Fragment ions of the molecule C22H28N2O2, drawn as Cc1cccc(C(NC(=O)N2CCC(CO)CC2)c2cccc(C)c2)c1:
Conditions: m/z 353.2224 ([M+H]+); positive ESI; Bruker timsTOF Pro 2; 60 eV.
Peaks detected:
<peaks>
[153.0706,0.021]
[155.0862,0.040]
[165.0708,1.000]
[167.0832,0.042]
[178.0785,0.064]
[179.0863,0.207]
[180.0940,0.621]
[193.1013,0.029]
[195.1174,0.050]
</peaks>
